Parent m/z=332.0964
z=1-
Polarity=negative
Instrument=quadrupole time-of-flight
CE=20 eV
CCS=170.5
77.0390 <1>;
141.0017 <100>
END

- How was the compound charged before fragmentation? [M-H]-
- Monoisotopic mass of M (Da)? 333.1035
- So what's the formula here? C17H19NO4S
- Formula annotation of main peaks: 141.0017 C6H5O2S-
- What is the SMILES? COC(C)C(=O)Nc1ccccc1CS(=O)(=O)c1ccccc1
